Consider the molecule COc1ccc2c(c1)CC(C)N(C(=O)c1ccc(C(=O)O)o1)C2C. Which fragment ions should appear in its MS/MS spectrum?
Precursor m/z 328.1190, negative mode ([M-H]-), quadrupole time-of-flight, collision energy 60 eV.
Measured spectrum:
big peaks [over 30%]: 174.092, 158.060, 110.025, 95.014 | mid-size peaks [5 to 30%]: 228.069, 226.088, 210.057, 208.077, 172.077, 160.077, 157.052, 144.044, 130.041, 109.016 | small peaks [up to 5%]: 159.070, 82.030
